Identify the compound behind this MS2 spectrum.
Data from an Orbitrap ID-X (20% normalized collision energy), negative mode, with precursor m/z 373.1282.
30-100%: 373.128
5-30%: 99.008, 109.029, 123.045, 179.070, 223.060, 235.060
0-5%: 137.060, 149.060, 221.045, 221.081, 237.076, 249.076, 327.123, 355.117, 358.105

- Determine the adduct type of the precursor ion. [M-H]-
- Which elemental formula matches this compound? C20H22O7
- Best-matching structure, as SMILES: COc1cc(CC2COC(=O)C2(O)Cc2ccc(O)c(OC)c2)ccc1O
- In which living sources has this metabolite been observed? Wikstroemia indica, Trachelospermum axillare, Bupleurum salicifolium, Trachelospermum asiaticum and others
